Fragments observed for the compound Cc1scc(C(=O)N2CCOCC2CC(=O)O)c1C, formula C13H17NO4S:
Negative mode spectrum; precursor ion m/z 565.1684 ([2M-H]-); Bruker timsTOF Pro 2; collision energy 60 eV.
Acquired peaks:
- over 30%: 111.0272 [C6H7S-] 180.0489 [C9H10NOS-] 238.0904 [C12H16NO2S-] 282.0819 [C13H16NO4S-]
- 5 to 30%: 70.9958 136.0220 [C7H6NS-] 155.0153
- up to 5%: 96.0038 [C5H4S-] 97.0092 159.0683 165.0751 198.0568
Collision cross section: 226.5
